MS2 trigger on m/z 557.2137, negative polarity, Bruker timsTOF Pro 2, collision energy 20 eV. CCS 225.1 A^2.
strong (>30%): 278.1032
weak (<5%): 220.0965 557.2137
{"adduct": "[2M-H]-", "neutral_mass": "279.1107", "precursor_ion": "C28H33N2O10-", "fragments": "278.1032 C14H16NO5-; 220.0965 C12H14NO3-", "formula": "C14H17NO5", "rdbe": "7", "groups": "carboxylic acid, amide, methoxy, benzene ring", "smiles": "COC1CC(C(=O)Nc2cccc(OCC(=O)O)c2)C1", "name": "2-[3-(3-methoxycyclobutaneamido)phenoxy]acetic acid"}
